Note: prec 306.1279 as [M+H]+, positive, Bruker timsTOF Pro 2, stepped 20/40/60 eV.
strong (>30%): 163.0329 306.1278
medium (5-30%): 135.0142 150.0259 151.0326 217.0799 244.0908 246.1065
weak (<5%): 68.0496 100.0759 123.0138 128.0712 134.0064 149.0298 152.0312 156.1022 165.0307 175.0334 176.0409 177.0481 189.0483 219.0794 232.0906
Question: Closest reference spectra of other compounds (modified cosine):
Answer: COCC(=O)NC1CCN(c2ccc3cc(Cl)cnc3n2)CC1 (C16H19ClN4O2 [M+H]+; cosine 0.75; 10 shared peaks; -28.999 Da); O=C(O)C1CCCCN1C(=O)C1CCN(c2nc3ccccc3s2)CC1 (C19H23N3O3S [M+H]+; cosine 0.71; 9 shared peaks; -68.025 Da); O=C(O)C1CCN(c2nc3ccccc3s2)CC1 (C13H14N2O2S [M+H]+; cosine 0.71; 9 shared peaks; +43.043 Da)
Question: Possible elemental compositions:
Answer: C11H22ClF2NO4 (+0.3 ppm), C15H19N3O2S (+2.7 ppm), C12H15N7O3 (-9.9 ppm); 40 CHNOPSFCl formulas within 10 ppm
Question: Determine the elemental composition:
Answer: C15H19N3O2S
Question: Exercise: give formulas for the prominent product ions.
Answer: 217.0799 C12H13N2S+; 163.0329 C8H7N2S+; 151.0326 C7H7N2S+
Question: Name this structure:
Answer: 2-methoxy-1-[4-({thieno[3,2-b]pyridin-7-yl}amino)piperidin-1-yl]ethan-1-one
Question: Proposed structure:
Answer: C(=O)(COC)N1CCC(Nc2ccnc3ccsc23)CC1
